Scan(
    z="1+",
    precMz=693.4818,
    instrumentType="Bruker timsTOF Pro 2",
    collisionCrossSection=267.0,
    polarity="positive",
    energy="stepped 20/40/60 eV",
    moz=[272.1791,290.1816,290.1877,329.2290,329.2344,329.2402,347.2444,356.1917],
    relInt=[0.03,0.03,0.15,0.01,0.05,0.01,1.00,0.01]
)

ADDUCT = [2M+H]+
NEUTRAL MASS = 346.2369
FORMULA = C19H30N4O2
FRAGMENTS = 347.2444 C19H31N4O2+, 329.2344 C19H29N4O+, 290.1877 C16H24N3O2+
RDBE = 7
SMILES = CN1CCN(c2cc(C(=O)NCCC3CCCCC3O)ccn2)CC1
